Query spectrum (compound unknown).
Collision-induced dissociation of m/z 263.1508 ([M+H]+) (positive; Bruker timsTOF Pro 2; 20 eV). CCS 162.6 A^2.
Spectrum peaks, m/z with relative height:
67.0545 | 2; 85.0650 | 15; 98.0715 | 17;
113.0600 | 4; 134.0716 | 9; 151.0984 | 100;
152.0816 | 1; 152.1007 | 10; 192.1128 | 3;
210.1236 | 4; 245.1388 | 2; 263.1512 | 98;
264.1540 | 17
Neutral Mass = 262.1430
Precursor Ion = C13H19N4O2+
Fragments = 210.1236 C10H16N3O2+, 151.0984 C7H11N4+, 134.0716 C7H8N3+, 113.0600 C6H9O2+, 98.0715 C4H8N3+, 85.0650 C5H9O+
Formula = C13H18N4O2
Rdbe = 7
Groups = amide; nitrile; pyrazole
Name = N-[1-(2-cyanoethyl)-3-methyl-1H-pyrazol-5-yl]oxane-4-carboxamide
Smiles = Cc1cc(NC(=O)C2CCOCC2)n(CCC#N)n1
